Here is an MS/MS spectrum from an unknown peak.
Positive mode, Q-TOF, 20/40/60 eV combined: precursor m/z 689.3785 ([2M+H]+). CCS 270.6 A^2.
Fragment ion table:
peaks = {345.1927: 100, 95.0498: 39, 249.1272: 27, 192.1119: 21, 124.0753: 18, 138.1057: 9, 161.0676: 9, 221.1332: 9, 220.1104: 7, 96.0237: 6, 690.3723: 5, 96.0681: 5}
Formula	C18H24N4O3
Smiles	c1(C)c(C2C(C(=O)N(C)Cc3occc3C)CC(=O)N2C)cnn1C
